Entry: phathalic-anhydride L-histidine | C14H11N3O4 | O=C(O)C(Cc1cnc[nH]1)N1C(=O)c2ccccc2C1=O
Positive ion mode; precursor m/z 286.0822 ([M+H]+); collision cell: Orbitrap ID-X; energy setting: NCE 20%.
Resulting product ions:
strong (30-100%): m/z 240.077 [C13H10N3O2+]; 286.082 [C14H12N3O4+]
medium (5-30%): m/z 268.072 [C14H10N3O3+]
